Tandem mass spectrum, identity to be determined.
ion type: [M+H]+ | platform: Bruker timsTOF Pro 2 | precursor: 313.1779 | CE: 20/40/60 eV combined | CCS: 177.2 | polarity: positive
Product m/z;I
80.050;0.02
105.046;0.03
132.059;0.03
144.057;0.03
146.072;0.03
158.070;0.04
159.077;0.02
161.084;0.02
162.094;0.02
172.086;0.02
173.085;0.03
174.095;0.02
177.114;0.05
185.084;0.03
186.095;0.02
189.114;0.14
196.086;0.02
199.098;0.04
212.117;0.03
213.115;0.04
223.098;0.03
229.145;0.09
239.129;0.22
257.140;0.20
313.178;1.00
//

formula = C16H20N6O
smiles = CCc1nnc(N2CCC(c3nc(C)no3)C2)c(C#N)c1CC
